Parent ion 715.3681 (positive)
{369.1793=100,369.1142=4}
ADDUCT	[2M+Na]+
FORMULA	C19H26N2O4
FRAGMENTS	369.1793 C19H26N2NaO4+
INSTRUMENT	Bruker timsTOF Pro 2
COLLISION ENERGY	20 eV
CCS	263.8
